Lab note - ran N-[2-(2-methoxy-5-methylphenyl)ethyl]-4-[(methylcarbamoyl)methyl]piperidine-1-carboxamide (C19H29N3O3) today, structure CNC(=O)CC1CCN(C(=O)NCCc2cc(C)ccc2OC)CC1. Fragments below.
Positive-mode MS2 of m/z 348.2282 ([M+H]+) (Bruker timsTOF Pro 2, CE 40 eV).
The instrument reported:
> 82.066  448
> 83.050  64
> 83.086  143
> 98.097  32
> 119.086  47
> 124.076  35
> 126.092  999
> 140.108  380
> 149.097  158
> 152.071  75
> 157.134  105
> 183.113  157
